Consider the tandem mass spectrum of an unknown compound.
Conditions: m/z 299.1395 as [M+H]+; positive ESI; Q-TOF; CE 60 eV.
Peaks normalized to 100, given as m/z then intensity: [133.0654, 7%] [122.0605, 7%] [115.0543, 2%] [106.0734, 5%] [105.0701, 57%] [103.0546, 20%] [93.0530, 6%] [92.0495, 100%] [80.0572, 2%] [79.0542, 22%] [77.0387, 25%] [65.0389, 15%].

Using [M+H]+, the arithmetic 299.1395 - 1.0073 gives 298.1322 Da for M.
A 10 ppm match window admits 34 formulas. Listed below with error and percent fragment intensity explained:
C10H18N8OS -0.7 ppm, 95%
C17H18N2O3 +1.6 ppm, 95%
C14H19FN2O4 -2.2 ppm, 95%
C12H19ClN6O +4.5 ppm, 95%
Tied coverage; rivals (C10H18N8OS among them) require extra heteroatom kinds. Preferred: C17H18N2O3, +1.6 ppm, RDBE 10.
Explained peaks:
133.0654 C9H9O+, loss of C8H10N2O2
105.0701 C8H9+, loss of C9H10N2O3
103.0546 C8H7+, loss of C9H12N2O3
92.0495 C6H6N+, loss of C11H13NO3
79.0542 C6H7+, loss of C11H12N2O3
77.0387 C6H5+, loss of C11H14N2O3; phenyl
65.0389 C5H5+, loss of C12H14N2O3
Each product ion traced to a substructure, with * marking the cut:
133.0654 *C1COc2ccccc2C1
92.0495 *Cc1ncccc1*
79.0542 *c1ccccc1*
77.0387 *c1ccccc1*
We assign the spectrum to N-[(3-methoxypyridin-2-yl)methyl]-3,4-dihydro-2H-1-benzopyran-3-carboxamide, formula C17H18N2O3, SMILES N(Cc1ncccc1OC)C(=O)C1COc2ccccc2C1.
